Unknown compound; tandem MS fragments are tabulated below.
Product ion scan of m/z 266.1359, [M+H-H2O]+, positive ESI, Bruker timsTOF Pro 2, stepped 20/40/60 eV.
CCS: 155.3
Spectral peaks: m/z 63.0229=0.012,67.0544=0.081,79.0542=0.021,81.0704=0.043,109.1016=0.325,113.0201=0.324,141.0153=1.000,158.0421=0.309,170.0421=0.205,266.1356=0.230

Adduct [M+H-H2O]+ -> M = 266.1359 + 17.0033 = 283.1392 Da
Elemental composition C15H19F2NO2 (+2.8 ppm, RDBE 6), picked from 19 formulas within 10 ppm.
What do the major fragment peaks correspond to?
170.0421 C8H6F2NO+, loss of C7H12
158.0421 C7H6F2NO+, loss of C8H12
141.0153 C7H3F2O+, loss of C8H15N
113.0201 C6H3F2+, loss of C9H15NO
109.1016 C8H13+, loss of C7H5F2NO
81.0704 C6H9+, loss of C9H9F2NO
67.0544 C5H7+, loss of C10H11F2NO
Which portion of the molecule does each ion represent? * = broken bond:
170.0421 *CNC(=O)c1cccc(F)c1F
158.0421 *NC(=O)c1cccc(F)c1F
141.0153 *C(=O)c1cccc(F)c1F
113.0201 *c1cccc(F)c1F
Verdict: CC1(CNC(=O)c2cccc(F)c2F)CCCCC1O (formula C15H19F2NO2).
